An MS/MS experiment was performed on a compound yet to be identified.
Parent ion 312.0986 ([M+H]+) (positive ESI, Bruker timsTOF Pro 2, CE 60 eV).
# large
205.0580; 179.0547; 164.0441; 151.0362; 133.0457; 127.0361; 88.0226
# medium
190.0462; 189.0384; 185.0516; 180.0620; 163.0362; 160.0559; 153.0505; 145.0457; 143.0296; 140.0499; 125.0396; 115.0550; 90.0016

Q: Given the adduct [M+H]+, what is the neutral mass? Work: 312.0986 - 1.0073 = 311.0913 Da.
Only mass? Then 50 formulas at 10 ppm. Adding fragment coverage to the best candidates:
C9H10F5N7 -1.5 ppm, 81%
C19H12F3N -2.8 ppm, 74%
C14H15F2N3OS +3.0 ppm, 90%
Highest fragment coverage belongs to C14H15F2N3OS, which deviates by +3.0 ppm and has RDBE 8.
Explaining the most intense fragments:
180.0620 C10H8F2N+, loss of C4H8N2OS
164.0441 C10H6F2+, loss of C4H10N3OS
163.0362 C10H5F2+, loss of C4H11N3OS
160.0559 C10H7FN+, loss of C4H9FN2OS
153.0505 C9H7F2+, loss of C5H9N3OS
151.0362 C9H5F2+, loss of C5H11N3OS
127.0361 C7H5F2+, loss of C7H11N3OS
Answer: 5-(3,4-difluorophenyl)-1-(3-ethyl-1,2,4-thiadiazol-5-yl)pyrrolidin-3-ol; C14H15F2N3OS; CCc1nsc(N2CC(O)CC2c2ccc(F)c(F)c2)n1
